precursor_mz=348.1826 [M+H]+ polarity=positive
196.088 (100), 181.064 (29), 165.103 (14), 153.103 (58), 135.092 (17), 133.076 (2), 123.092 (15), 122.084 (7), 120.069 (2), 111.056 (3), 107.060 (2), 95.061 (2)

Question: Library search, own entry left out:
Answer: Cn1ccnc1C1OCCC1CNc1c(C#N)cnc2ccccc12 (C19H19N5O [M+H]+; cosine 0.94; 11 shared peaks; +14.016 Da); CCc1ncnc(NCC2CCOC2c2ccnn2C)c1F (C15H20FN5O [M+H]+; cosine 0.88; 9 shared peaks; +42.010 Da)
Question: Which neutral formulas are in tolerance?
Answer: C9H26FN7O4S (+0.6 ppm), C20H21N5O (+2.1 ppm), C14H26ClN5O3 (+8.4 ppm), C14H25F4NO4 (+9.7 ppm); 40 CHNOPSFCl formulas within 10 ppm
Question: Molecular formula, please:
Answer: C20H21N5O
Question: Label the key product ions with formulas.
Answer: 196.088 C12H10N3+; 165.103 C9H13N2O+; 153.103 C8H13N2O+; 135.092 C8H11N2+; 123.092 C7H11N2+
Question: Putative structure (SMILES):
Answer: Cc1ccc2ncc(C#N)c(NCC3CCOC3c3nccn3C)c2c1
Question: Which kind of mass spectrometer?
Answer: Bruker timsTOF Pro 2
Question: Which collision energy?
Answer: 40 eV
Question: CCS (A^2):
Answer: 184.3
